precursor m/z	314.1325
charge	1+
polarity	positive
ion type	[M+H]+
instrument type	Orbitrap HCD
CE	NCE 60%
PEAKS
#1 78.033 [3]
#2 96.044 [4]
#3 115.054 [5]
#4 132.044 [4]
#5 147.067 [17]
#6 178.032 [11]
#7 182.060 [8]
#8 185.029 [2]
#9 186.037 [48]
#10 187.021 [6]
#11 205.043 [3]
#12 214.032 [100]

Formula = C17H19N3OS
Smiles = CN1CCN(C(=O)c2cccnc2Sc2ccccc2)CC1
